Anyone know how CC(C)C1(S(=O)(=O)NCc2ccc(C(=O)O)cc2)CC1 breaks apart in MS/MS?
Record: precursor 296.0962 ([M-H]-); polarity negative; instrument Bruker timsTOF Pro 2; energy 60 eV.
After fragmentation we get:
short [up to 5%]: [61.969 [NOS-]]
medium [5 to 30%]: [78.973 [HNO2S-]]
tall [over 30%]: [79.980 [H2NO2S-] / 162.059 [C6H12NO2S-]]
Ion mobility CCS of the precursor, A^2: 197.4
